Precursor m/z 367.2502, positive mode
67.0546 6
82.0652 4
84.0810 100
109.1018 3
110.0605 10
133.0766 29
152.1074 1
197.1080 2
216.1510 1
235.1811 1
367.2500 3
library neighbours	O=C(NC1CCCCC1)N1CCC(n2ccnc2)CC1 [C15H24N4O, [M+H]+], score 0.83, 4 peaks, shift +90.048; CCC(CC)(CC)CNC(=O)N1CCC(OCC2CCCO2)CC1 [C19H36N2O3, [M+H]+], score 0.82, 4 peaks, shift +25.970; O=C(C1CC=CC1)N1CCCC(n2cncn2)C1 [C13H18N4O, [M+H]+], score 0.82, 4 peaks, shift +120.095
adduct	[M+H]+
formula	C22H30N4O
precursor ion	C22H31N4O+
rdbe	10
smiles	Cc1nc2ccccc2n1C1CCN(C(=O)NC2CC23CCCCC3)CC1
instrument	Bruker timsTOF Pro 2
collision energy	40 eV
ccs	196.7
